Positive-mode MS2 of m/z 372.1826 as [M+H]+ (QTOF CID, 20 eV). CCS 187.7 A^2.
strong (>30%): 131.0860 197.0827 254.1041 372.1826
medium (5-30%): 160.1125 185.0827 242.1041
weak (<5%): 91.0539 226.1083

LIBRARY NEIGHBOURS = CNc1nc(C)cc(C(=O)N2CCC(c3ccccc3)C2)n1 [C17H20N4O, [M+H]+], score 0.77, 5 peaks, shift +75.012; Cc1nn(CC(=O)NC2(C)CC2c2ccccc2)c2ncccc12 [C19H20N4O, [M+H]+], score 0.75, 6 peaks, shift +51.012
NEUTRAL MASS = 371.1746
CANDIDATE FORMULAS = C14H23ClFN9 (+1.1 ppm), C19H22FN5O2 (-1.2 ppm), C22H21N5O (+1.9 ppm), C16H28F3NO3S (+3.0 ppm), C19H25N5OS (-7.2 ppm); 53 CHNOPSFCl formulas within 10 ppm
FORMULA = C22H21N5O
FRAGMENTS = 254.1041 C13H12N5O+, 197.0827 C11H9N4+, 131.0860 C10H11+
SMILES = N#Cc1cnn(-c2ccccc2)c1NC(=O)CN1CCC1Cc1ccccc1
